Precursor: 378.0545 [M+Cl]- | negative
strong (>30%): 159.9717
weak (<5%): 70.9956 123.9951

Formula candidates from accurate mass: C10H18FN3O7S (+0.4 ppm), C15H19Cl2N3O2 (-1.0 ppm), C11H22NO7PS (-1.1 ppm), C22H9N5 (-2.0 ppm); 44 CHNOPSFCl formulas within 5 ppm. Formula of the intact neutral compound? C15H19Cl2N3O2. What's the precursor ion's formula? C15H19Cl3N3O2-. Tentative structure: O=C(Nc1ccc(Cl)c(Cl)c1)NC1CN(C2CCOCC2)C1. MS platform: Orbitrap ID-X. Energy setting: 60% (normalized).
